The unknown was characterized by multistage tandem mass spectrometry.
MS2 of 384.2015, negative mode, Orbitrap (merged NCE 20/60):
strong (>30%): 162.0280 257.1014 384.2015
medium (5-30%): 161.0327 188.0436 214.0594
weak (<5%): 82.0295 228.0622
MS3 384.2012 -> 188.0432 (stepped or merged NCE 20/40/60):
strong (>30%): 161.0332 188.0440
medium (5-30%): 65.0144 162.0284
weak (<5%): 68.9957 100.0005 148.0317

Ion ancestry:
C18H25F3N5O- -(C11H20N2O)-> C7H5F3N3-
{"adduct": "[M-H]-", "formula": "C18H26F3N5O", "smiles": "O=C(CN1CCC(Nc2cc(C(F)(F)F)ncn2)CC1)N1CCCCCC1"}
